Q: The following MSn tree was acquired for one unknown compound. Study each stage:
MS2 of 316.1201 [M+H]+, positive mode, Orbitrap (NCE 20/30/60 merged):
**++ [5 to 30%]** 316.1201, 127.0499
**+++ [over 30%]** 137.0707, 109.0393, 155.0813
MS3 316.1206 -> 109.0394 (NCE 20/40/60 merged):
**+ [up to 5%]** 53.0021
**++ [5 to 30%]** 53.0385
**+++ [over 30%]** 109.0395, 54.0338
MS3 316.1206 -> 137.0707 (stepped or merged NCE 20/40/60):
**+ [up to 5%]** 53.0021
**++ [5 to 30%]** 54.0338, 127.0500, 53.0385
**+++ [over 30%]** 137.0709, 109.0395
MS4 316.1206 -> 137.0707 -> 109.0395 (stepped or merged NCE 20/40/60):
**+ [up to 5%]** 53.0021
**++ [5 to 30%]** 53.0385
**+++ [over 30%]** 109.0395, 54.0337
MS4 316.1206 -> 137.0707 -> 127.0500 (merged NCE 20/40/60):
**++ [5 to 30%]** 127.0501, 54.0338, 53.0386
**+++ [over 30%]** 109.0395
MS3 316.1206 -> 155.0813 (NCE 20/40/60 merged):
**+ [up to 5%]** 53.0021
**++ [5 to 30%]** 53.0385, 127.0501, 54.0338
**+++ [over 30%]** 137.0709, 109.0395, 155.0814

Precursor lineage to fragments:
C15H15FN5O2+ -(C10H10FN3O)-> C5H5N2O+
C15H15FN5O2+ -(C8H6FN3O)-> C7H9N2O+ -(C2H4)-> C5H5N2O+
Formula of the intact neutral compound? C15H14FN5O2. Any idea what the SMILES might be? CCn1nc(C(=O)Nc2nnc(-c3ccc(F)cc3)o2)cc1C.
